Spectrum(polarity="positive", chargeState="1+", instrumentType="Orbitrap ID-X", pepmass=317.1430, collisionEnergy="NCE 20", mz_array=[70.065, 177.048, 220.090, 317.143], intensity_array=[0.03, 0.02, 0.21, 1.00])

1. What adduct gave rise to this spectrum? [M+H]+
2. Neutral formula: C16H20N4OS
3. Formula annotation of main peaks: 220.090 C11H14N3S+, 70.065 C4H8N+
4. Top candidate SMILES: C1CNC(=O)C(N2CCN(c3nsc4ccccc34)CC2)C1
5. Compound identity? 3-[4-(1,2-benzothiazol-3-yl)piperazin-1-yl]piperidin-2-one
